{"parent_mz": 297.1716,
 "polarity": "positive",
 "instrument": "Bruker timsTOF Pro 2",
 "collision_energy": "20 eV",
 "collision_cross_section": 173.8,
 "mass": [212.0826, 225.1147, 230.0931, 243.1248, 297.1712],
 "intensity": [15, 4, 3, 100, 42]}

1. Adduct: [M+H]+
2. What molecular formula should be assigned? C17H20N4O
3. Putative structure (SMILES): CN(CC1CC1)C(=O)c1nc(C2CC2)n(-c2ccccc2)n1
